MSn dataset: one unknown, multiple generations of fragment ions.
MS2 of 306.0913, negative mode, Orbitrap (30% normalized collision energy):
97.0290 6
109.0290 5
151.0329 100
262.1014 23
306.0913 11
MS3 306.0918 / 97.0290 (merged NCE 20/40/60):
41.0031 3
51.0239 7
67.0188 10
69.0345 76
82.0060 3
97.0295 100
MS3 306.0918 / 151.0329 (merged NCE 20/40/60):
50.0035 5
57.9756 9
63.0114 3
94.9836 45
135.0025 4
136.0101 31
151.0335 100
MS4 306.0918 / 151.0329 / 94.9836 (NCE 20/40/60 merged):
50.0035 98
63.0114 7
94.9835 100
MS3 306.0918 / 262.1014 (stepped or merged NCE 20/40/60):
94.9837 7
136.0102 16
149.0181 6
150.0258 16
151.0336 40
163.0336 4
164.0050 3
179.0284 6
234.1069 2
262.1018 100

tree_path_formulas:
C14H16N3O3S-, minus C9H11N3OS gives C5H5O2-
C14H16N3O3S-, minus C7H9NO3 gives C7H7N2S-
C14H16N3O3S-, minus CO2 gives C13H16N3OS-
Q: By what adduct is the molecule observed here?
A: [M-H]-
Q: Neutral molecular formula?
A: C14H17N3O3S
Q: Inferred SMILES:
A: Cc1nn(C)c2sc(C(=O)N3CCC(CC(=O)O)C3)cc12
